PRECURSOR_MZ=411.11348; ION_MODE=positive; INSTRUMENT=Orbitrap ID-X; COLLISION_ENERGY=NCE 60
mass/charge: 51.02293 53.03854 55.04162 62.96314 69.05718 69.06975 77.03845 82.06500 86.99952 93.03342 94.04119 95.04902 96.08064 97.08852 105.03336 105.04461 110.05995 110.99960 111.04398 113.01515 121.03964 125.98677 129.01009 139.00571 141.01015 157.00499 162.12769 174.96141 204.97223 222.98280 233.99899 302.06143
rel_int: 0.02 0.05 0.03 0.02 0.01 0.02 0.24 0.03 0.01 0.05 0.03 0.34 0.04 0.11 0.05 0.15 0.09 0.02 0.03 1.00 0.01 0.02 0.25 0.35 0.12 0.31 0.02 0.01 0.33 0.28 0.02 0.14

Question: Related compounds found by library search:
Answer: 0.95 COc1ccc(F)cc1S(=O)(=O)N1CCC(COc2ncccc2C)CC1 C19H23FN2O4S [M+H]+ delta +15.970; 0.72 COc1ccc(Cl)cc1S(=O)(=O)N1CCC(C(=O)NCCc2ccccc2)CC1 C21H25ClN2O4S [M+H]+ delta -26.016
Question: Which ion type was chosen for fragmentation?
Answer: [M+H]+
Question: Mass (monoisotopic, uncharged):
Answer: 410.1067
Question: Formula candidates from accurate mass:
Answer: C16H25F2N2O2PS2 (-0.3 ppm), C19H23ClN2O4S (-1.2 ppm), C14H20F2N4O6S (-2.3 ppm), C16H24ClFN2O5S (-4.0 ppm), C20H19ClN6S (-4.5 ppm); 109 CHNOPSFCl formulas within 5 ppm
Question: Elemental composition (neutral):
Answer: C19H23ClN2O4S
Question: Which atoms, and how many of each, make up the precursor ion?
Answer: C19H24ClN2O4S+
Question: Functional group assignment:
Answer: methoxy, sulfonamide, benzene ring, pyridine, piperidine, aryl chloride
Question: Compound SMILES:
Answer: N1(S(=O)(=O)c2cc(Cl)ccc2OC)CCC(COc2ccncc2C)CC1
Question: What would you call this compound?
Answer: 4-{[1-(5-chloro-2-methoxybenzenesulfonyl)piperidin-4-yl]methoxy}-3-methylpyridine
